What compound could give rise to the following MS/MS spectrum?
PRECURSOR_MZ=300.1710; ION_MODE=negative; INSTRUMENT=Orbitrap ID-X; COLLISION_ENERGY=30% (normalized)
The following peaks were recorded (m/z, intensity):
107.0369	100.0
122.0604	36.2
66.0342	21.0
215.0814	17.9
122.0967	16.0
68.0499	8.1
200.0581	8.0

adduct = [M-H]-
formula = C17H23N3O2
smiles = COc1ccc(NC(=O)NCC#CCN2CCCCC2)cc1
